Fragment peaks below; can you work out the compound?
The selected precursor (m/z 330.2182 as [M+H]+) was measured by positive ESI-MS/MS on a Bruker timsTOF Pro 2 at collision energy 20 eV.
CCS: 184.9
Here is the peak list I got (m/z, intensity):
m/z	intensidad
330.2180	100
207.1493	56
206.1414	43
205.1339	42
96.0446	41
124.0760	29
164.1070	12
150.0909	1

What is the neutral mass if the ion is [M+H]+? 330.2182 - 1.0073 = 329.2109 Da.
Exam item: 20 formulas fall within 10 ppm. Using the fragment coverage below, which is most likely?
C16H28FN3O3 -1.7 ppm, 81%
C19H27N3O2 +1.8 ppm, 100%
C12H24FN9O +6.5 ppm, 100%
Coverage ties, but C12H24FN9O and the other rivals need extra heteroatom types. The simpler C19H27N3O2 is right (+1.8 ppm; RDBE 8).
Here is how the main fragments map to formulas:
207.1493 C12H19N2O+, loss of C7H9NO
206.1414 C12H18N2O+, loss of C7H10NO
205.1339 C12H17N2O+, loss of C7H11NO
124.0760 C7H10NO+, loss of C12H18N2O
96.0446 C5H6NO+, loss of C14H22N2O
Substructures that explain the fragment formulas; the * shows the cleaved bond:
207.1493 *N1CCN(c2ccccc2OCC)CC1
206.1414 *N1CCN(c2ccccc2OCC)CC1
205.1339 *N1CCN(c2ccccc2OCC)CC1
124.0760 *Cc1c(CC)noc1C
Annotated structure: 1-(2-ethoxyphenyl)-4-[(3-ethyl-5-methyl-1,2-oxazol-4-yl)methyl]piperazine (C19H27N3O2), CCOc1ccccc1N1CCN(Cc2c(CC)noc2C)CC1
